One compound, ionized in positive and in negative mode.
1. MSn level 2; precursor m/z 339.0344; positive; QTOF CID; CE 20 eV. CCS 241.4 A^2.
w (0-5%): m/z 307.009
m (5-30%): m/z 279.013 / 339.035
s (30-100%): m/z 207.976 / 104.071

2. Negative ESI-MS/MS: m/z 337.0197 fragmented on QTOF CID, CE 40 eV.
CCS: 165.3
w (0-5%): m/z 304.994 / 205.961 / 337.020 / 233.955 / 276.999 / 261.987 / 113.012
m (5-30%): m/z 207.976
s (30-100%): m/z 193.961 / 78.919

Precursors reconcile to 338.0271 from 339.0344 as [M+H]+, 338.0270 from 337.0197 as [M-H]-.
Formula	C14H15BrN2O3
Fragments	from the [M+H]+ precursor, 307.009 C13H12BrN2O2+; 279.013 C12H12BrN2O+; 207.976 C9H7BrN+; 104.071 C4H10NO2+
Smiles	COC(=O)C(C)NC(=O)Cc1c[nH]c2ccc(Br)cc12
